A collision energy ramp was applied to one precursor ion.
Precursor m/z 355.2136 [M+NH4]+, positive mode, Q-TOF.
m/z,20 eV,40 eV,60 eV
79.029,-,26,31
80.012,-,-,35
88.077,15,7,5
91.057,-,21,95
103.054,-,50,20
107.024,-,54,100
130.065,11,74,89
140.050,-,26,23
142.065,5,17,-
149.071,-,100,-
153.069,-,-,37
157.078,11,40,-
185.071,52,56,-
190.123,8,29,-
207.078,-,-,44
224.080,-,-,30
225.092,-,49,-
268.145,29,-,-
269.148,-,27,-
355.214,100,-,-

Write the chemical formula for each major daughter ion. 268.145 C16H18N3O+, 190.123 C12H16NO+, 185.071 C11H9N2O+, 157.078 C10H9N2+, 149.071 C8H9N2O+, 142.065 C10H8N+, 140.050 C10H6N+, 130.065 C9H8N+
Which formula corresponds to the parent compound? C20H23N3O2
Output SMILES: Cc1ccc(C(=O)NC(Cc2ccccc2)C(=O)N2CCCC2)cn1
